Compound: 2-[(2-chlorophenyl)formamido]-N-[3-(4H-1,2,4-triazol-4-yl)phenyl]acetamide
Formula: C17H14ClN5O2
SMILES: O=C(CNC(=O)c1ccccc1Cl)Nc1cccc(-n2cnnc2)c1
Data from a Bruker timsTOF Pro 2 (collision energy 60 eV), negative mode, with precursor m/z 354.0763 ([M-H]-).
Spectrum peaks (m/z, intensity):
159.0678 (44, C8H7N4-), 158.0363 (6), 150.0112 (6, C8H5ClN-), 132.0571 (100), 90.0347 (5, C6H4N-), 68.0262 (32, C2H2N3-)
Collision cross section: 189.3
